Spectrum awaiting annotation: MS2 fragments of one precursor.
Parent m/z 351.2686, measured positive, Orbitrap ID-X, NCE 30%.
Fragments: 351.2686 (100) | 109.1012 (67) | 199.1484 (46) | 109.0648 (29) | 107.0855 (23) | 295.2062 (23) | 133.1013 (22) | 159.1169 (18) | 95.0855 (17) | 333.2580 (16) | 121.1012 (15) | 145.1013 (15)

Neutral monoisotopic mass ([M+H-H2O]+): 351.2686 + 17.0033 = 368.2719 Da
Candidates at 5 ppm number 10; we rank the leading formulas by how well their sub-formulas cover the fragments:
C25H36O2 +1.0 ppm, 100%
C22H37FO3 -2.1 ppm, 71%
C15H34F2N6O2 +2.1 ppm, 42%
Best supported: C25H36O2, mass error +1.0 ppm, RDBE 8.
Annotated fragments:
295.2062 C21H27O+, loss of C4H8
199.1484 C15H19+, loss of C10H16O
109.1012 C8H13+, loss of C17H22O
109.0648 C7H9O+, loss of C18H26
107.0855 C8H11+, loss of C17H24O
These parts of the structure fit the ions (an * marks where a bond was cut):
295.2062 *C=CC(C)C1CCC2(C)CC3C(C)=CC(=O)C3C(C*)=CCC12
109.1012 *C(C)C=CC=C(C)C
109.0648 *CC1C(C)=CC(=O)C1*
107.0855 *C(C)C=CC=C(C)C
Ontology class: Prenol lipids / Sesterterpenoids
Taxa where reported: Aspergillus ustus, Aspergillus insuetus
Answer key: (6a)-21,21-O-dihydroophiobolin G (C25H36O2); SMILES CC(C)=CC=CC(C)C1CCC2(C)CC3C(C)=CC(=O)C3C(CO)=CCC12
Note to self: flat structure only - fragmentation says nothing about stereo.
